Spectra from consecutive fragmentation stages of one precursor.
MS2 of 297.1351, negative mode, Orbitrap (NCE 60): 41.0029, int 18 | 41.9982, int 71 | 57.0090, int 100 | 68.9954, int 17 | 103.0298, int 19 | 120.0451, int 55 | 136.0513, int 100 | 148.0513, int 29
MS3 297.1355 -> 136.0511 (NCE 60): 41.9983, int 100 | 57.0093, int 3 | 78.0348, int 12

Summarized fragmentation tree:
C16H17N4O2- -(C10H11NO)-> C6H6N3O-
Precursor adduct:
[M-H]-
What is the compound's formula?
C16H18N4O2
What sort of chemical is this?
Organoheterocyclic compounds > Pyridines and derivatives > Pyridinecarboxylic acids and derivatives
Canonical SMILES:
O=C(NNCCC(=O)NCc1ccccc1)c1ccncc1
Compound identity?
Nialamide
